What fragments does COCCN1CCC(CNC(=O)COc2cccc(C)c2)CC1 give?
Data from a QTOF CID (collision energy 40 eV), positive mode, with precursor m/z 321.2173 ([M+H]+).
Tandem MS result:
strong (>30%): 156.139 110.097 169.134
medium (5-30%): 124.112 121.065 98.096 289.191 321.217 154.123 88.076 91.054
